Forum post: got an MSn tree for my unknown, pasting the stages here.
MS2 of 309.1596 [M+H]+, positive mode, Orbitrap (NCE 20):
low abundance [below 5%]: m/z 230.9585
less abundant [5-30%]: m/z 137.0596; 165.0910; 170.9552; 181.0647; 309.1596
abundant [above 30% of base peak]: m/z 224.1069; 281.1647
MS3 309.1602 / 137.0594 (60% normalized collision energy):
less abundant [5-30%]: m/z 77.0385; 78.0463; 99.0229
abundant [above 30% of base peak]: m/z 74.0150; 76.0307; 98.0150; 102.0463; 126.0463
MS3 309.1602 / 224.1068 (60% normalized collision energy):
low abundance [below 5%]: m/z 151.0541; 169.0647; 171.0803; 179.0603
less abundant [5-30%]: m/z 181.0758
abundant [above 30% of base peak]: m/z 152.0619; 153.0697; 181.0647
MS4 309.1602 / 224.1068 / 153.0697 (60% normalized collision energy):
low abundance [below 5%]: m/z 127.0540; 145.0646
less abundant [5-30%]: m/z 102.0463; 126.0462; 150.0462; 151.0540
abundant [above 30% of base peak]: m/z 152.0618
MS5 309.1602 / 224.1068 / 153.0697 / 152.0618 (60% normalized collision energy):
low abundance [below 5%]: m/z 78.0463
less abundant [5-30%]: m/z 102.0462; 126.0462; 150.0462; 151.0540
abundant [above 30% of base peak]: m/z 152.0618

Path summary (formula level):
C19H21N2O2+, minus C4H7NO gives C15H14NO+, minus C3H5NO gives C12H9+, minus H gives C12H8+
Deduce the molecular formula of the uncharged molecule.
C19H20N2O2
Identified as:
4-(biphenyl-4-ylcarbonyl)-3-ethylpiperazin-2-one
Please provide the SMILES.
CCC1C(=O)NCCN1C(=O)c1ccc(-c2ccccc2)cc1
